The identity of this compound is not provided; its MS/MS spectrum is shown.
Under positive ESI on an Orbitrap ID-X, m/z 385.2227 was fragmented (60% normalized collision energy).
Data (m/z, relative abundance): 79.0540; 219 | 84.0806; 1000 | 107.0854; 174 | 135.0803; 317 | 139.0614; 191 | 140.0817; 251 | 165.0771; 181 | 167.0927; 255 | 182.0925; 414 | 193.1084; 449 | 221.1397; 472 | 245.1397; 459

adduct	[M+H]+
neutral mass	384.2161
precursor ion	C21H29N4O3+
fragments	245.1397 C13H17N4O+; 221.1397 C11H17N4O+; 84.0806 C5H10N+
diagnostic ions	84.0806 = tetrahydropyridinium (piperidine type)
formula	C21H28N4O3
rdbe	10
groups	amide; aniline nitrogen; benzene ring; piperidine
smiles	CCc1ccc(OCC(=O)Nc2cnn(CC)c(=O)c2N2CCCCC2)cc1
name	N-[1-ETHYL-6-OXO-5-(PIPERIDIN-1-YL)-1,6-DIHYDROPYRIDAZIN-4-YL]-2-(4-ETHYLPHENOXY)ACETAMIDE
